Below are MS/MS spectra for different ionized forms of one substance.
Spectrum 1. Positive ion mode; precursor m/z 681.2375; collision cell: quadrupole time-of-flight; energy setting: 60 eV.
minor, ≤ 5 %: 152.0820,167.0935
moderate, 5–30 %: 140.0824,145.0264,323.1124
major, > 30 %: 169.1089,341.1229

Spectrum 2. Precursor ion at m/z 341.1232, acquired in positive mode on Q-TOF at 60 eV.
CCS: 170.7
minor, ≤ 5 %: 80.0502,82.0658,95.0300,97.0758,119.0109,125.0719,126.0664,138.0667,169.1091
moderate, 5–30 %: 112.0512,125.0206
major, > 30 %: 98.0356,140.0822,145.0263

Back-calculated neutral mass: 340.1151 from 681.2375 as [2M+H]+, 340.1159 from 341.1232 as [M+H]+.
Which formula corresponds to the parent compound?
C15H15F3N4O2
Peak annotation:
from the [2M+H]+ precursor, 169.1089 C7H13N4O+, 152.0820 C7H10N3O+, 145.0264 C7H4F3+, 140.0824 C6H10N3O+
Structure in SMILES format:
O=C(Cc1cc(F)c(F)cc1F)N1CCCC(c2nc(=O)[nH][nH]2)C1
Structure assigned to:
5-{1-[2-(2,4,5-trifluorophenyl)acetyl]piperidin-3-yl}-2,3-dihydro-1H-1,2,4-triazol-3-one
